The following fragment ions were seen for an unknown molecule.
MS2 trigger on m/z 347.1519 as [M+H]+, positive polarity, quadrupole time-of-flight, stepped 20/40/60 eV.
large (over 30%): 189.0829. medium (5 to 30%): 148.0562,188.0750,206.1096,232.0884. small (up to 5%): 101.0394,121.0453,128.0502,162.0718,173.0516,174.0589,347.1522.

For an [M+H]+ ion, the uncharged species has mass 347.1519 - 1.0073 = 346.1446 Da.
Candidates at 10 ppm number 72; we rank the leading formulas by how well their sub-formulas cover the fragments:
C17H19FN4O3 +1.5 ppm, 100%
C11H20FN8O2P +4.4 ppm, 100%
C10H27N4O5PS +1.9 ppm, 95%
C15H16F2N8 -5.7 ppm, 89%
Fragment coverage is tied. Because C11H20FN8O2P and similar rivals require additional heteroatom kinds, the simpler C17H19FN4O3 is chosen (+1.5 ppm; RDBE 10).
Annotated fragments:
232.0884 C12H11FN3O+, loss of C5H9NO2
206.1096 C11H13FN3+, loss of C6H7NO3
189.0829 C11H10FN2+, loss of C6H10N2O3
188.0750 C11H9FN2+, loss of C6H11N2O3
Annotated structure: (1s,3s)-3-({[(2-fluorophenyl)(1-methyl-1H-imidazol-2-yl)methyl]carbamoyl}amino)cyclobutane-1-carboxylic acid (C17H19FN4O3), Cn1ccnc1C(NC(=O)NC1CC(C(=O)O)C1)c1ccccc1F
